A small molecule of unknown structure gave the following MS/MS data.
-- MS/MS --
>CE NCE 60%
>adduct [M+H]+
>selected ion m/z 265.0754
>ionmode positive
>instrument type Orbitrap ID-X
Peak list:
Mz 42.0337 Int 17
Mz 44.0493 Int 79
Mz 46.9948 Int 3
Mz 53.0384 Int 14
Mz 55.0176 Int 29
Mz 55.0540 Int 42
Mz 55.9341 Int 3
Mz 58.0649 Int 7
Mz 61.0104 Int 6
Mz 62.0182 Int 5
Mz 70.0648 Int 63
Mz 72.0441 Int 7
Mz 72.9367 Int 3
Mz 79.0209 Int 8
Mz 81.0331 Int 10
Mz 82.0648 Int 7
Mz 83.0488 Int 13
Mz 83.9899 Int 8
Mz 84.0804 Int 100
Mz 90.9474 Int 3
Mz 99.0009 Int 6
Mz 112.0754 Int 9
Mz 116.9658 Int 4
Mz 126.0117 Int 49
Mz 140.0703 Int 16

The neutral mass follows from [M+H]+ as 265.0754 - 1.0073 = 264.0681 Da.
Note: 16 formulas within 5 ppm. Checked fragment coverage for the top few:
C11H12N4O2S +0.1 ppm, 98%
C10H14ClFN2O3 +1.6 ppm, 92%
C9H14FN2O4P +2.3 ppm, 92%
C8H13FN4O3S -4.2 ppm, 98%
Parsimony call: C11H12N4O2S (+0.1 ppm, RDBE 8) beats C8H13FN4O3S, which covers the fragments equally but needs more heteroatom kinds.
Fragment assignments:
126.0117 C4H4N3S+, loss of C7H9NO2
84.0804 C5H10N+, loss of C6H3N3O2S; tetrahydropyridinium (piperidine type)
70.0648 C4H8N+, loss of C7H5N3O2S
55.0540 C4H7+, loss of C7H6N4O2S
55.0176 C3H3O+, loss of C8H10N4OS
44.0493 C2H6N+, loss of C9H7N3O2S
42.0337 C2H4N+, loss of C9H9N3O2S
Best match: CN1CCCC(c2nc(-c3ccsn3)no2)C1=O [C11H12N4O2S]
